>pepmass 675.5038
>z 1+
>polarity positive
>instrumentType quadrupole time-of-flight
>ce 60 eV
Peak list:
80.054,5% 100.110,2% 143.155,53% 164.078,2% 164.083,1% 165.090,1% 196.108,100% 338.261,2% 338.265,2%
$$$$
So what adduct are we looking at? [2M+H]+
Mass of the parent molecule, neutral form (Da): 337.2478
Which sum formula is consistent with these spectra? C17H31N5O2
Fragment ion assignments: 196.108 C9H14N3O2+; 143.155 C8H19N2+
Equivalents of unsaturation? 5
Proposed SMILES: COCCn1nc(C)c(NC(=O)N2CCN(C)CC2C(C)C)c1C
